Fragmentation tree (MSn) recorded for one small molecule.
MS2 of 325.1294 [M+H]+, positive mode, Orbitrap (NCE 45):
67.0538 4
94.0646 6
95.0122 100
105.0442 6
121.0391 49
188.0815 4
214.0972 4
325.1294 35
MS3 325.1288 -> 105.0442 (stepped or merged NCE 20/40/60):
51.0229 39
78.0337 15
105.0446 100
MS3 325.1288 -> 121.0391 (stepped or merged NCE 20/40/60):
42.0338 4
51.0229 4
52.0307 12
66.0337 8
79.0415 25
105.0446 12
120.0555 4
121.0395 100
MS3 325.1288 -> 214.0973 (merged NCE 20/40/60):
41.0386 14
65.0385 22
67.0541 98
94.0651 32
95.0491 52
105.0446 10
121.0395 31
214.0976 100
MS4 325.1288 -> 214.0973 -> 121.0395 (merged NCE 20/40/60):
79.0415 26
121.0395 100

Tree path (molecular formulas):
C17H17N4O3+ -(C11H12N2O3)-> C6H5N2+
C17H17N4O3+ -(C11H12N2O2)-> C6H5N2O+
C17H17N4O3+ -(C5H5NO2)-> C12H12N3O+ -(C6H7N)-> C6H5N2O+
FORMULA: C17H16N4O3
SMILES: O=C(c1ccco1)N1CCCC(c2nc(-c3ccncc3)no2)C1
NAME: 4-{5-[1-(furan-2-carbonyl)piperidin-3-yl]-1,2,4-oxadiazol-3-yl}pyridine
